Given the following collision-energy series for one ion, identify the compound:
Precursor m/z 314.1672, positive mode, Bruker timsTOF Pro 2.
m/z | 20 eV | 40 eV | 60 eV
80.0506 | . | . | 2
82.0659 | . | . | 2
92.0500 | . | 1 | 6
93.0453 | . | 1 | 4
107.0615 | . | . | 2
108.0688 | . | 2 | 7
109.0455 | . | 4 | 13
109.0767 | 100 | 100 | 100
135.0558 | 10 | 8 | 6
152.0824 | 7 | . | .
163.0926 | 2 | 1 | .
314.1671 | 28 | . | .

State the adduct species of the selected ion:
[M+H]+
Based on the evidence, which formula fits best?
C18H20FN3O
Translate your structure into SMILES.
Cc1cnccc1NC(=O)NC1(c2ccc(F)cc2)CCCC1
